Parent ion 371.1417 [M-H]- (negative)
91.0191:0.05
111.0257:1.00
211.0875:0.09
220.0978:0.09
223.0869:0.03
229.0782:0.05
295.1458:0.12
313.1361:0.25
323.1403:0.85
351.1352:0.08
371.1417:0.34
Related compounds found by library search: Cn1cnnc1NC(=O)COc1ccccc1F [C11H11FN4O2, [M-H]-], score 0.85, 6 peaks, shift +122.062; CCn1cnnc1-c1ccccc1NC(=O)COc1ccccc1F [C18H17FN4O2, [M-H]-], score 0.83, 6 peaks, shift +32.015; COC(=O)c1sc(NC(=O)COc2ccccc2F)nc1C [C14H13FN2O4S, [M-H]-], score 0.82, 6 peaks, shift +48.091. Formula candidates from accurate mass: C20H21FN2O4 (+1.2 ppm), C14H27Cl2FN4O2 (-1.4 ppm), C14H22FN6O3P (+4.0 ppm), C13H26FN2O7P (+7.6 ppm); 98 CHNOPSFCl formulas within 10 ppm. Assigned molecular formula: C20H21FN2O4. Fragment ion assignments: 323.1403 C19H19N2O3-, 313.1361 C18H18FN2O2-, 111.0257 C6H4FO-. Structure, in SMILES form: c1(F)ccccc1OCC(=O)Nc1cccc(C(=O)N2CCC(O)CC2)c1. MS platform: Bruker timsTOF Pro 2. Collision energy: 20/40/60 eV combined. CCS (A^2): 189.7.
